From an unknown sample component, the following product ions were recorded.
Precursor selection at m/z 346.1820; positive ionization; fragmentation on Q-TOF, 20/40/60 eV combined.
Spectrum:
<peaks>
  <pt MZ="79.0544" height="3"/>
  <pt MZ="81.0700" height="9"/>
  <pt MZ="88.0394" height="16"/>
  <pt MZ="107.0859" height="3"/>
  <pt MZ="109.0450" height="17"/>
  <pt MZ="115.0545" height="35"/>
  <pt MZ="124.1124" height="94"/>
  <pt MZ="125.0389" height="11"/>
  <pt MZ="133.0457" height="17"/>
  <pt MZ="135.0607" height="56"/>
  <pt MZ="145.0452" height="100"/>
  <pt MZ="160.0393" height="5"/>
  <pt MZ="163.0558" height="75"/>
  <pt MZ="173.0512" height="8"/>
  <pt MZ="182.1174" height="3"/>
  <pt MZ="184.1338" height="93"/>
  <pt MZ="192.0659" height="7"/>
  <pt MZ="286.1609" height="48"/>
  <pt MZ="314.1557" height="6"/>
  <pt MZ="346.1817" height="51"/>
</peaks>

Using [M+H]+, the arithmetic 346.1820 - 1.0073 gives 345.1747 Da for M.
A 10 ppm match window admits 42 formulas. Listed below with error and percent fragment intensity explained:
C13H24FN7OS 0.0 ppm, 68%
C20H24FNO3 +2.0 ppm, 99%
C14H25FN5O2P +5.0 ppm, 78%
C13H21F2N7O2 +6.5 ppm, 78%
C15H22F3N5O -8.5 ppm, 59%
The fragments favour C20H24FNO3 (+2.0 ppm; RDBE 9).
Breaking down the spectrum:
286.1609 C18H21FNO+, loss of C2H4O2
184.1338 C10H18NO2+, loss of C10H7FO
163.0558 C10H8FO+, loss of C10H17NO2
145.0452 C10H6F+, loss of C10H19NO3
135.0607 C9H8F+, loss of C11H17NO3
124.1124 C8H14N+, loss of C12H11FO3
115.0545 C9H7+, loss of C11H18FNO3
Candidate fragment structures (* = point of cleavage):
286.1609 *C1CC2CCCCC2N1C(=O)C1CC1c1ccc(F)cc1
184.1338 *N1C(C(=O)OC)CC2CCCCC21
163.0558 *C(=O)C1CC1c1ccc(F)cc1
135.0607 *C1CC1c1ccc(F)cc1
The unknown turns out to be methyl 1-[2-(4-fluorophenyl)cyclopropanecarbonyl]-octahydro-1H-indole-2-carboxylate; its formula is C20H24FNO3 and its SMILES is COC(=O)C1CC2CCCCC2N1C(=O)C1CC1c1ccc(F)cc1.
